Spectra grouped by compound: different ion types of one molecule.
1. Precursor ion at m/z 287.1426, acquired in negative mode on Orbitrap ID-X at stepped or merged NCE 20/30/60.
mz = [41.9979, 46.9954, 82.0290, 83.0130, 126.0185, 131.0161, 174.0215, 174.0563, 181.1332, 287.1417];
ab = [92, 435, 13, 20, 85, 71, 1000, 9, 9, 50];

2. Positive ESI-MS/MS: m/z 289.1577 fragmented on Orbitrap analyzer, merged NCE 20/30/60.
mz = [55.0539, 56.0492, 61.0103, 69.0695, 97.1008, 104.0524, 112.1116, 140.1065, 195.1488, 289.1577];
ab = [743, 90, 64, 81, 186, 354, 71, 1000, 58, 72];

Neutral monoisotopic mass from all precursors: 288.1499 from 287.1426 as [M-H]-; 288.1504 from 289.1577 as [M+H]+.
Formula: C13H24N2O3S
Fragments: from the [M+H]+ precursor, 140.1065 C8H14NO+; 104.0524 C4H10NS+; 97.1008 C7H13+; 56.0492 C3H6N+; 55.0539 C4H7+
Class: Carboxylic acids and derivatives
Smiles: CSCCC(NC(=O)N1CC(C)CC(C)C1)C(=O)O
